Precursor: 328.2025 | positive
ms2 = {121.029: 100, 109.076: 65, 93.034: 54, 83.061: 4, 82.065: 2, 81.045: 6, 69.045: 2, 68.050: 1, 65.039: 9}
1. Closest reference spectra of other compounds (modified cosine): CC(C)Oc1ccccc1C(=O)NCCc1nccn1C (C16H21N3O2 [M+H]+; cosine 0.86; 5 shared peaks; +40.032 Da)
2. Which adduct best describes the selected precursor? [M+H]+
3. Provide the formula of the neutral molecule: C19H25N3O2
4. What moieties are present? amide, benzene ring, imidazole
5. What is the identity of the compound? 4-(cyclohexyloxy)-N-[1-(1-methyl-1H-imidazol-2-yl)ethyl]benzamide
6. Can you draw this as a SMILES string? C1CCCCC1Oc1ccc(C(=O)NC(C)c2nccn2C)cc1
7. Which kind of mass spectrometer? Bruker timsTOF Pro 2
8. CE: 60 eV
9. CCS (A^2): 192.4
